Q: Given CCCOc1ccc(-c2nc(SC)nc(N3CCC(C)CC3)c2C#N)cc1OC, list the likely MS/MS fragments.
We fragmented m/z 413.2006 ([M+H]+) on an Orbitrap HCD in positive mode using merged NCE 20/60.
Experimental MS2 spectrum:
major:
413.2003
moderate:
98.0960,301.0752,356.1295,369.1376,355.1218,371.1533,55.0539
minor:
286.0533,258.0325,274.0532,289.0752,299.0595,281.0614,339.1268
